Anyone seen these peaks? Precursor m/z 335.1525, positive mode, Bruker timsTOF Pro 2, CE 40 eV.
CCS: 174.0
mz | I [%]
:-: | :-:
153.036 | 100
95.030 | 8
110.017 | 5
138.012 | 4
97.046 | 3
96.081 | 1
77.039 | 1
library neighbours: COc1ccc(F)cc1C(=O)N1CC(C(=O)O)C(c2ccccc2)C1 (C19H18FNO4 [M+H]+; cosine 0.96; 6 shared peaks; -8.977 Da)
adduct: [M+H]+
candidate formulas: C13H26ClF3N2S (-1.5 ppm), C16H19FN4O3 (+3.3 ppm), C9H22N10S2 (-5.4 ppm), C13H23FN4O3S (-6.8 ppm); 54 CHNOPSFCl formulas within 10 ppm
formula: C16H19FN4O3
smiles: COc1ccc(F)cc1C(=O)N1CCCC(O)(Cn2ccnn2)C1
